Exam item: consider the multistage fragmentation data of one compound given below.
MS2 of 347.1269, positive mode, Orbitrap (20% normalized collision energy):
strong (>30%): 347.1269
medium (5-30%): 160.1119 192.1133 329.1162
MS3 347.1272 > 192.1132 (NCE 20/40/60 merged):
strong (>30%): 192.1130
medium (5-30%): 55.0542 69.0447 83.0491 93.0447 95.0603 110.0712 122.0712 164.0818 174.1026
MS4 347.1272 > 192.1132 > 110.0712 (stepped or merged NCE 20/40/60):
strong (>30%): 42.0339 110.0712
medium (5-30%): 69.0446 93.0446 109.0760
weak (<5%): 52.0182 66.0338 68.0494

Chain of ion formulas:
C17H20ClN4O2+ -(C7H6ClNO)-> C10H14N3O+ -(C5H6O)-> C5H8N3+
Q: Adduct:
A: [M+H]+
Q: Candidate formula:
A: C17H19ClN4O2
Q: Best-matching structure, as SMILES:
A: Cc1nccc(NC2COCCC2NC(=O)c2ccc(Cl)cc2)n1
